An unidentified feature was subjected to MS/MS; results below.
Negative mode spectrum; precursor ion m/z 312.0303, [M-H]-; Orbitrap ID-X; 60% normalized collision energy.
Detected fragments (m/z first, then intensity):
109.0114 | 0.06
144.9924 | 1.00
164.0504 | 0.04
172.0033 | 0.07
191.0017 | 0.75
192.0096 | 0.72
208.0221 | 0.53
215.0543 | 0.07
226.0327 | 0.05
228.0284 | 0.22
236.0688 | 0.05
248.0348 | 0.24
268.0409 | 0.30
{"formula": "C14H10F3NO2S", "smiles": "c1(N)cc(C(F)(F)F)ccc1Sc1ccccc1C(=O)O"}
